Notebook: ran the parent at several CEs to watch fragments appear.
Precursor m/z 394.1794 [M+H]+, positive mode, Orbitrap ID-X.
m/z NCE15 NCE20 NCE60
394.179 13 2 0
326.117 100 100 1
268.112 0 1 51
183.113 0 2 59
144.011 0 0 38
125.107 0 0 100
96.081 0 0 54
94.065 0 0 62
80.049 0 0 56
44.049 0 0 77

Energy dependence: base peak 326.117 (C14H20N3O4S+) at low CE -> 125.107 (C7H13N2+) at high CE.
Fragments	326.117 C14H20N3O4S+; 268.112 C12H18N3O2S+; 183.113 C9H15N2O2+; 144.011 C5H6NO2S+; 125.107 C7H13N2+; 96.081 C6H10N+; 94.065 C6H8N+; 80.049 C5H6N+
Formula	C19H27N3O4S
Smiles	CC12CN(C(=O)COC3CCCC3)CC1CN(S(=O)(=O)c1cccnc1)C2
